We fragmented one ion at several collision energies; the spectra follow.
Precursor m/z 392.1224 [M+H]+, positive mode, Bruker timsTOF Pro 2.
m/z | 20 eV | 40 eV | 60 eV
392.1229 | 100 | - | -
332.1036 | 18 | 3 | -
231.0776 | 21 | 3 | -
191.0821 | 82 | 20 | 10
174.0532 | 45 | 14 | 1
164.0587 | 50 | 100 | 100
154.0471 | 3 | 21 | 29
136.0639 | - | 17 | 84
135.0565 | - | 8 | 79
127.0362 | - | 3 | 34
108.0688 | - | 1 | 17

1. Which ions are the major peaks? 332.1036 C19H14N3O3+; 231.0776 C12H11N2O3+; 174.0532 C8H7F3N+
2. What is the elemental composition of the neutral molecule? C19H16F3N3O3
3. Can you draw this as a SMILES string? C1CN(c2ccccc2C(F)(F)F)C(=O)C1Nc1ccc2c(c1)OCC(=O)N2
